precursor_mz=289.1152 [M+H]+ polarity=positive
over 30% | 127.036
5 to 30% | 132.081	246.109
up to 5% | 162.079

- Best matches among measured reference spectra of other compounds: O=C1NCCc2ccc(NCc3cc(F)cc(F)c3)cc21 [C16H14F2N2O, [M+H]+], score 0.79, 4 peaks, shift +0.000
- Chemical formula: C16H14F2N2O
- Best-matching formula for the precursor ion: C16H15F2N2O+
- Unsaturation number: 10
- Give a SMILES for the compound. O=C1NCCc2ccc(NCc3c(F)cccc3F)cc21
- Substance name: 7-{[(2,6-difluorophenyl)methyl]amino}-1,2,3,4-tetrahydroisoquinolin-1-one
- Instrument: Bruker timsTOF Pro 2
- Collision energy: 40 eV
- Collision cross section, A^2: 161.9
